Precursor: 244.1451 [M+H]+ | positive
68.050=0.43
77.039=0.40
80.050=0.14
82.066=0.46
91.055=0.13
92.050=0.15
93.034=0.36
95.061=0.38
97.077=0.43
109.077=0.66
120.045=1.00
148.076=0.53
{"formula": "C14H17N3O", "fragments": "148.076 C9H10NO+, 120.045 C7H6NO+, 109.077 C6H9N2+, 97.077 C5H9N2+, 95.061 C5H7N2+, 93.034 C6H5O+, 92.050 C6H6N+, 77.039 C6H5+", "diagnostic_ions": "77.039 = phenyl", "smiles": "n1(C)cc(CN2CCOc3ccccc32)c(C)n1", "name": "4-[(1,3-dimethyl-1H-pyrazol-4-yl)methyl]-3,4-dihydro-2H-1,4-benzoxazine", "instrument": "Bruker timsTOF Pro 2", "collision_energy": "60 eV", "ccs": "158.4"}
